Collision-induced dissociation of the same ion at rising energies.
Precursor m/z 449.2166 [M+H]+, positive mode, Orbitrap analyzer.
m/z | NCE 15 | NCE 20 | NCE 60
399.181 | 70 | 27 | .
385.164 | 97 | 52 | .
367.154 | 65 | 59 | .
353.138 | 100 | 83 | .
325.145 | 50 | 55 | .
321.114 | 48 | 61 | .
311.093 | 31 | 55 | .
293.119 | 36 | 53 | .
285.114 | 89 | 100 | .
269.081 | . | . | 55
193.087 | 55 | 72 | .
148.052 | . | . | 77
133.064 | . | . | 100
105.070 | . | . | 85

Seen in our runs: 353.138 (C21H21O5+) tops the low-energy scan, 133.064 (C9H9O+) tops the high-energy scan.
- Peak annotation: 399.181 C23H27O6+, 385.164 C22H25O6+, 367.154 C22H23O5+, 353.138 C21H21O5+, 325.145 C20H21O4+, 321.114 C20H17O4+, 293.119 C19H17O3+, 285.114 C17H17O4+
- Formula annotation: C24H32O8
- Compound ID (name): Asatone
- Compound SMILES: COC12C=C(CC=C)C(C3C(OC)(OC)C(=O)C(OC)=CC31CC=C)C(OC)(OC)C2=O
